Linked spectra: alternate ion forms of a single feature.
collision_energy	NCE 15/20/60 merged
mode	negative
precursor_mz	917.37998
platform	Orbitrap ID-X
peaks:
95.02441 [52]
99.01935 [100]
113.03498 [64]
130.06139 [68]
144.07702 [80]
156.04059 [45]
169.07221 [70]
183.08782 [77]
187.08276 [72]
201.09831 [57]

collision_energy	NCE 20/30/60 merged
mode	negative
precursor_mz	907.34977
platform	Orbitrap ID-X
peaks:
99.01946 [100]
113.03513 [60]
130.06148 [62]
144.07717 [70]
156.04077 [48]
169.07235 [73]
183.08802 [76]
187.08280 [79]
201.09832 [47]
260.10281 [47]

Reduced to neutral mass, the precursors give 872.3818 from 917.37998 as [M+HCOO]-; 872.3804 from 907.34977 as [M+Cl]-.
{"formula": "C42H52N10O11", "fragments": "from the [M+HCOO]- precursor, 99.01935 C3H3N2O2-", "smiles": "CC(NC(=O)CN)C(=O)NC(CO)C(=O)NC(Cc1ccccc1)C(=O)NC(Cc1ccc(O)cc1)C(=O)NC(CO)C(=O)NC(Cc1c[nH]c2ccccc12)C(=O)NCC(N)=O", "name": "Leucokinin VIII"}
